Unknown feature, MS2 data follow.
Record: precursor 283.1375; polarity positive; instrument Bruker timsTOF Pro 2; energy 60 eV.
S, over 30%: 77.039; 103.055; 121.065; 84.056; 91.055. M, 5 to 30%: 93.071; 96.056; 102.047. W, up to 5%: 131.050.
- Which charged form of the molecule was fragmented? [M+H]+
- Calculate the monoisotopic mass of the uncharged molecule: 282.1292
- Calculated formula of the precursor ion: C13H17F2N4O+
- Assign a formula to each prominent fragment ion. 131.050 C9H7O+, 121.065 C8H9O+, 84.056 C3H6N3+
- Peak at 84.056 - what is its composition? C3H6N3+
- Determine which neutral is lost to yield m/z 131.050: C4H10F2N4
- Formula: C13H16F2N4O
- RDBE: 7
- Structural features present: secondary amine; benzene ring
- Chemical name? {1-[3-(difluoromethoxy)phenyl]ethyl}[(1-methyl-1H-1,2,4-triazol-5-yl)methyl]amine
- Structure, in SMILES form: n1(C)ncnc1CNC(C)c1cccc(OC(F)F)c1
